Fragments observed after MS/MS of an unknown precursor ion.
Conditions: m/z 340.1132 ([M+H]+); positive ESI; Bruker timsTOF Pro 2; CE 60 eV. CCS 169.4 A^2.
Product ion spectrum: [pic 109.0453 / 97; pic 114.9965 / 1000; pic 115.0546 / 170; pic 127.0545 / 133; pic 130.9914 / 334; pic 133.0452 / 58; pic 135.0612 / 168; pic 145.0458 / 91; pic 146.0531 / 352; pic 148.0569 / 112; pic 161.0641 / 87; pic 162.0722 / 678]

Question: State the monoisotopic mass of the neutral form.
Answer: 339.1053
Question: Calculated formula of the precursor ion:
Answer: C15H19FN3O3S+
Question: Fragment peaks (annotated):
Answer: 162.0722 C10H9FN+; 146.0531 C10H7F+; 130.9914 C3H3N2O2S+; 115.0546 C9H7+; 114.9965 C3H3N2OS+
Question: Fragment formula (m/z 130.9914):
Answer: C3H3N2O2S+
Question: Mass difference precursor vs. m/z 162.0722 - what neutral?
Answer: C5H10N2O3S
Question: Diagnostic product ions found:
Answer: 109.0453 = fluorobenzyl
Question: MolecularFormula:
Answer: C15H18FN3O3S
Question: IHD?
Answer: 8
Question: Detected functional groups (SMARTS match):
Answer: alcohol, sulfonamide, benzene ring, pyrrolidine, pyrazole, aryl fluoride
Question: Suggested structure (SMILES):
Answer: CCn1nccc1S(=O)(=O)N1CC(O)CC1c1ccc(F)cc1
